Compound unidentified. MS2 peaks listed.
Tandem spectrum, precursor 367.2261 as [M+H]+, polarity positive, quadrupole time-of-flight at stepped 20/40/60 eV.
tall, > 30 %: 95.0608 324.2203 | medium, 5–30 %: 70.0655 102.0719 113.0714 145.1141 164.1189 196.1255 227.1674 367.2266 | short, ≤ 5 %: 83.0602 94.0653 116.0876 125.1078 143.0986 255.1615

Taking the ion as [M+H]+, the neutral mass is 367.2261 - 1.0073 = 366.2188 Da.
A 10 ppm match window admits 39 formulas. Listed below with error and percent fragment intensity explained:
C17H27FN6O2 +2.4 ppm, 98%
C20H26N6O +5.5 ppm, 89%
C12H25F3N10 -7.5 ppm, 61%
C22H27FN4 -8.6 ppm, 61%
C15H26F4N6 +9.1 ppm, 60%
Alternative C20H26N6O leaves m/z 145.1141 unexplained; C17H27FN6O2 annotates it as C7H14FN2+.
The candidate C17H27FN6O2 wins on explained fragment intensity; error +2.4 ppm, RDBE 7.
Assigned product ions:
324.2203 C16H27FN5O+, loss of isocyanic acid (CHNO)
227.1674 C11H20FN4+, loss of C6H8N2O2
196.1255 C10H15FN3+, loss of C7H13N3O2
145.1141 C7H14FN2+, loss of C10H14N4O2
102.0719 C5H9FN+, loss of C12H19N5O2
95.0608 C5H7N2+, loss of C12H21FN4O2
70.0655 C4H8N+, loss of C13H20FN5O2; pyrrolinium (proline/pyrrolidine immonium)
Candidate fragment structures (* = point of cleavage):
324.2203 *N1CCCC1C(=O)N(C)CC1CC(F)CN1Cc1nccn1C
227.1674 *N(C)CC1CC(F)CN1Cc1nccn1C
196.1255 *CC1CC(F)CN1Cc1nccn1C
145.1141 *CN1CC(F)CC1CN(*)C
The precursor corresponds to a C17H27FN6O2 species with structure CN(CC1CC(F)CN1Cc1nccn1C)C(=O)C1CCCN1C(N)=O.
